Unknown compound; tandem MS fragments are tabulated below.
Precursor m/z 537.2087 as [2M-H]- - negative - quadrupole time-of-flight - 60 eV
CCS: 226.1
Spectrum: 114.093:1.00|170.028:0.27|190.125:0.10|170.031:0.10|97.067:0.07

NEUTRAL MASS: 269.1086
FORMULA: C13H19NO3S
GROUPS: carboxylic acid; amide; thiophene
SMILES: CC(C)(C)CC(=O)NC(CC(=O)O)c1cccs1
